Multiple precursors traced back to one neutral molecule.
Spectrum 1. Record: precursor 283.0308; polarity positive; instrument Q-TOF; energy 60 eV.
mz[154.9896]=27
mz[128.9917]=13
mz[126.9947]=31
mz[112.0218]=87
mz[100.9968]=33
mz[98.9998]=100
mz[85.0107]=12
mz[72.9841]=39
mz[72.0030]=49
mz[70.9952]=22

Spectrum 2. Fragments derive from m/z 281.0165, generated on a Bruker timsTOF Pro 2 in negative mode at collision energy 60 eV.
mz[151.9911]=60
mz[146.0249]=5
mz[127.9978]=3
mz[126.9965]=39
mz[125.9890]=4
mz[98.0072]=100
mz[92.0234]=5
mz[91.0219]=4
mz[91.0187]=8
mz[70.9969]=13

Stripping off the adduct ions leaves 282.0235 from 283.0308 as [M+H]+, 282.0238 from 281.0165 as [M-H]-.
formula	C12H11ClN2O2S
fragments	from the [M-H]- precursor, 151.9911 C7H3ClNO-; 146.0249 C8H4NO2-; 98.0072 C4H4NS-; 91.0187 C6H3O-
smiles	Cc1csc(CNC(=O)c2cc(Cl)ccc2O)n1
